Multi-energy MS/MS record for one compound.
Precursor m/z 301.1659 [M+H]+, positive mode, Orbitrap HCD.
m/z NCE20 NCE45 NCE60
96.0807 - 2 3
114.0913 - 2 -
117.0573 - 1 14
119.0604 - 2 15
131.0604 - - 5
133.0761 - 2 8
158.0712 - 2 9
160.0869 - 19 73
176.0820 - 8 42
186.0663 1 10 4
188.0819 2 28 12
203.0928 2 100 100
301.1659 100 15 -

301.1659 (C16H21N4O2+) dominates at low energy and 203.0928 (C10H11N4O+) at high energy.
Which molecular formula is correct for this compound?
C16H20N4O2
SMILES:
Cn1cc(-c2cncc(C(=O)NC3CCC(O)CC3)c2)cn1
